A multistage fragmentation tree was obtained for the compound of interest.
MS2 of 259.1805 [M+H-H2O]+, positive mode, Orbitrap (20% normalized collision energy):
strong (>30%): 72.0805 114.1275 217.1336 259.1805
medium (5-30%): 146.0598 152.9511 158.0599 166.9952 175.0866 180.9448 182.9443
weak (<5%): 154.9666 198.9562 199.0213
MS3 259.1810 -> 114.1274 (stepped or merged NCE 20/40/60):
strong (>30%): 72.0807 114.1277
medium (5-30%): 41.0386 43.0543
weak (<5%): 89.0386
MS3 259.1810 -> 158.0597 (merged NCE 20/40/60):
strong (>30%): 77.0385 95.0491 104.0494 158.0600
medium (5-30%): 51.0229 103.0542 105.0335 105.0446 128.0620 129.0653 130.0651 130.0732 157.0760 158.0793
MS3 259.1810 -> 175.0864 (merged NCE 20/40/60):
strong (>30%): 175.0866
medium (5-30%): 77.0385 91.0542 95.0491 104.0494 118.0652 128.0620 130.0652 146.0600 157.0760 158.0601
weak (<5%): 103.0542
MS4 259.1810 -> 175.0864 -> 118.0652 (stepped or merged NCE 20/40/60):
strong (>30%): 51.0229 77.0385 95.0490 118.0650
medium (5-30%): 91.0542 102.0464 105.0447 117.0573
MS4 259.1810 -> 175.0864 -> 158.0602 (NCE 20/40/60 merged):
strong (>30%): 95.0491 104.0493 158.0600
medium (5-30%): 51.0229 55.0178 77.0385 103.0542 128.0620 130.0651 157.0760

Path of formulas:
C16H23N2O+ -(C9H7NO)-> C7H16N+
1. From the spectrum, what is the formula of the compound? C16H24N2O2
2. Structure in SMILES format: COc1ccc(C2C(CNC(C)=O)CCCN2C)cc1
